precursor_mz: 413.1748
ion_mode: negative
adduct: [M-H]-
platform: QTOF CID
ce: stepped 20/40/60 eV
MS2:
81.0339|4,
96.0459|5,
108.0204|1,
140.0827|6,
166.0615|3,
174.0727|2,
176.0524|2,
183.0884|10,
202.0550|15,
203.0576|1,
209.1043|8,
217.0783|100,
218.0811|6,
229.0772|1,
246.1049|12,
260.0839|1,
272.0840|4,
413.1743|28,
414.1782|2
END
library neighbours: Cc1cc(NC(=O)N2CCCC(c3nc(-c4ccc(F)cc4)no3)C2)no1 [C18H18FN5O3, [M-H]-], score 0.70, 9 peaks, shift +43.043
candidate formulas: C20H23FN6O3 (+1.2 ppm), C12H30N8O4S2 (-2.6 ppm), C14H28F2N6O4S (-9.7 ppm); 125 CHNOPSFCl formulas within 10 ppm
formula: C20H23FN6O3
precursor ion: C20H22FN6O3-
fragments: 246.1049 C13H13FN3O-, 217.0783 C12H10FN2O-, 183.0884 C7H11N4O2-
rdbe: 12
name: 3-[3-(3-fluorophenyl)-1,2,4-oxadiazol-5-yl]-N-[1-(2-methoxyethyl)-1H-pyrazol-4-yl]piperidine-1-carboxamide
smiles: COCCn1cc(NC(=O)N2CCCC(c3nc(-c4cccc(F)c4)no3)C2)cn1
